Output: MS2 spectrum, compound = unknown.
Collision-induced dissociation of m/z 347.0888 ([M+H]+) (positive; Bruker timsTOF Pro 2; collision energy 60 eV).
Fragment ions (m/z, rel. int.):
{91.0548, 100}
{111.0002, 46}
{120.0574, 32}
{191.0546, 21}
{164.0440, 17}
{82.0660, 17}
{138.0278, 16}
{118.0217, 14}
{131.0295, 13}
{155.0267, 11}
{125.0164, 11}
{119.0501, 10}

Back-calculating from [M+H]+, 347.0888 - 1.0073 yields a neutral mass of 346.0815 Da.
Within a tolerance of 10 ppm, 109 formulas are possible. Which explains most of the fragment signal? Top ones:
C16H18Cl2F2N2 0.0 ppm, 100%
C13H15FN2O8 +0.8 ppm, 100%
C14H14ClF3N4O +2.0 ppm, 100%
C14H14ClF3N4O or C16H18Cl2F2N2? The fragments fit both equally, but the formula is C14H14ClF3N4O (+2.0 ppm, RDBE 8).
Here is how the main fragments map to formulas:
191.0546 C6H6F3N4+, loss of C8H9ClO
164.0440 C5H5F3N3+, loss of C9H10ClNO
138.0278 C3H3F3N3+, loss of C11H12ClNO
118.0217 C3H2F2N3+, loss of C11H13ClFNO
82.0660 C5H8N+, loss of C9H7ClF3N3O
Fragment-to-structure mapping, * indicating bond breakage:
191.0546 *N1CCn2c(nnc2C(F)(F)F)C1
138.0278 *c1nnc(C(F)(F)F)n1*
We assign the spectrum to 7-[2-(3-chlorophenoxy)ethyl]-3-(trifluoromethyl)-5H,6H,7H,8H-[1,2,4]triazolo[4,3-a]pyrazine, formula C14H14ClF3N4O, SMILES FC(F)(F)c1nnc2n1CCN(CCOc1cccc(Cl)c1)C2.
